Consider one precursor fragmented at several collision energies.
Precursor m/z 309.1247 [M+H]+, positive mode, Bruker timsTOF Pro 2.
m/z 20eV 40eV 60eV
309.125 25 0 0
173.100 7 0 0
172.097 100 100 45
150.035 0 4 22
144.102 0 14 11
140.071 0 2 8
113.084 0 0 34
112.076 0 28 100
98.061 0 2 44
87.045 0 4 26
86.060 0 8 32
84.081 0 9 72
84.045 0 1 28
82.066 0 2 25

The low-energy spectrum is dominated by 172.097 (C8H14NO3+), the high-energy spectrum by 112.076 (C6H10NO+).
formula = C15H17FN2O4
smiles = COC(=O)C1CN(Cc2nc3cc(F)ccc3o2)CC(C)O1
